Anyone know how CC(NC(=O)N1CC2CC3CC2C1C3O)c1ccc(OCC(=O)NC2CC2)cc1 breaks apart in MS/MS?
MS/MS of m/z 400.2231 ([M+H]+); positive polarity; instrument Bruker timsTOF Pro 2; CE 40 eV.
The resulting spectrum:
above 30% of base peak | 121.066 [C8H9O+], 166.087 [C9H12NO2+], 218.119 [C13H16NO2+]
5-30% | 93.071 [C7H9+], 98.061 [C5H8NO+], 122.097 [C8H12N+], 165.103 [C9H13N2O+], 183.113 [C9H15N2O2+]
CCS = 200.2
